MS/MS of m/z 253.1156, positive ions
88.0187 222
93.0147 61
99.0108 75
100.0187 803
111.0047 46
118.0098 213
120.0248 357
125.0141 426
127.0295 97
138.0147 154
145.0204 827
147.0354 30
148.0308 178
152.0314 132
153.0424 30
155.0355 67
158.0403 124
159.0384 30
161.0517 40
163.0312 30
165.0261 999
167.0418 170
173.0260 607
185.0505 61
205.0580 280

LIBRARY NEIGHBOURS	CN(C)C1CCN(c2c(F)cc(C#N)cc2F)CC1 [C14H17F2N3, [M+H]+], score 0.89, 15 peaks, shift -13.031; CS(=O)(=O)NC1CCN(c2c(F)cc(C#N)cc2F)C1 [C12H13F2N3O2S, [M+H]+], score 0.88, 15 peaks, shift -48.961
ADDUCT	[M+H]+
CANDIDATE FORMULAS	C11H19F2O2P (-3.0 ppm), C13H14F2N2O (+3.6 ppm), C7H17ClN6O2 (-7.3 ppm); 15 CHNOPSFCl formulas within 10 ppm
FORMULA	C13H14F2N2O
PRECURSOR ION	C13H15F2N2O+
FRAGMENTS	205.0580 C11H7F2N2+; 167.0418 C8H5F2N2+; 165.0261 C8H3F2N2+; 120.0248 C7H3FN+; 100.0187 C7H2N+
SMILES	CC(O)C1CCN(c2c(F)cc(C#N)cc2F)C1
INSTRUMENT	Bruker timsTOF Pro 2
COLLISION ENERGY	60 eV
